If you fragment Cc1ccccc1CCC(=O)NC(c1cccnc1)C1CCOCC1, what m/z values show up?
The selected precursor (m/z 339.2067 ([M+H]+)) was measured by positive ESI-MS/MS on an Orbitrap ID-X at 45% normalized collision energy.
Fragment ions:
add_peak(91.0541, 13) [C7H7+] | add_peak(92.0492, 31) [C6H6N+] | add_peak(105.0697, 25) [C8H9+] | add_peak(107.0602, 17) [C6H7N2+] | add_peak(119.0853, 23) [C9H11+] | add_peak(132.0807, 16) [C9H10N+] | add_peak(146.0963, 60) [C10H12N+] | add_peak(148.1119, 23) [C10H14N+] | add_peak(158.0965, 12) [C11H12N+] | add_peak(176.1070, 100) [C11H14NO+] | add_peak(193.1334, 44) [C11H17N2O+] | add_peak(339.2069, 37) [C21H27N2O2+]
